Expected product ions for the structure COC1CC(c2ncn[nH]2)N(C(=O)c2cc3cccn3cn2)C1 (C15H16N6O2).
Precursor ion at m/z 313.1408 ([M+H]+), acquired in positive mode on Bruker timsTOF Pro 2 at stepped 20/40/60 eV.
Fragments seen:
high [30-100%]: [117.0453; 145.0403]
mid [5-30%]: [90.0345; 218.0931; 313.1417]
low [0-5%]: [120.0564; 244.1087]
CCS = 171.3
